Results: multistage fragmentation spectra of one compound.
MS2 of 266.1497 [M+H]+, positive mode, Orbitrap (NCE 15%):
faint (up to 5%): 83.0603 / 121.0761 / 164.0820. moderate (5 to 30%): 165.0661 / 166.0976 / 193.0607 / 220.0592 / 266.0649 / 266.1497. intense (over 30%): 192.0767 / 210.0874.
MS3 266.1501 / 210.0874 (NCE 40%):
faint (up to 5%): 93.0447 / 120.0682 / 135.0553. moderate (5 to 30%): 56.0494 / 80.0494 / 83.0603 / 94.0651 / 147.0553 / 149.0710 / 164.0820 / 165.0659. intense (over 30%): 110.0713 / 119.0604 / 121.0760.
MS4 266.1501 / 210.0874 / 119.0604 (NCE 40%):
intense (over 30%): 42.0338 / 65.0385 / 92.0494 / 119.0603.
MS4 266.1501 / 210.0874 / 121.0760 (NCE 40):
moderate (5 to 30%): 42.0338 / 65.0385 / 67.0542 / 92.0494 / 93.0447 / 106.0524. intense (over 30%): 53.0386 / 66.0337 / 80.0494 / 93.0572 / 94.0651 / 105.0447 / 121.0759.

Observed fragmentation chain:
C13H20N3O3+, minus C4H8 gives C9H12N3O3+, minus C2H5NO3 gives C7H7N2+
C13H20N3O3+, minus C4H8 gives C9H12N3O3+, minus C2H3NO3 gives C7H9N2+
1. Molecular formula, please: C13H19N3O3
2. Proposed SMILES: Cn1cc(C2C(C(=O)O)CC(=O)N2C(C)(C)C)cn1
3. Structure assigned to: 1-tert-butyl-2-(1-methyl-1H-pyrazol-4-yl)-5-oxopyrrolidine-3-carboxylic acid
